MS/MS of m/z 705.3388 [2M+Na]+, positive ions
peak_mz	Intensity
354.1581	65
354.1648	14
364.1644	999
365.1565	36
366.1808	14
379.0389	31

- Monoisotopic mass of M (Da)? 341.1739
- Anyone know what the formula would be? C19H23N3O3
- Instrument: Bruker timsTOF Pro 2
- Which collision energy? stepped 20/40/60 eV
- Collision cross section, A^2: 245.6
